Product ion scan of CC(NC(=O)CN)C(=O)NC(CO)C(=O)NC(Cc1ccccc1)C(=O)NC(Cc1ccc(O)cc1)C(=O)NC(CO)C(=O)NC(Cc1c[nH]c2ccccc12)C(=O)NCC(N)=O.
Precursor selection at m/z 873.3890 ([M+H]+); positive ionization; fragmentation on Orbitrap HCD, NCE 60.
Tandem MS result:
BIG PEAKS: 136.0754,120.0804 | MID-SIZE PEAKS: 207.1128,170.0597,159.0913,144.0804,132.0805,130.0649,103.0539,101.0705,91.0538,60.0441
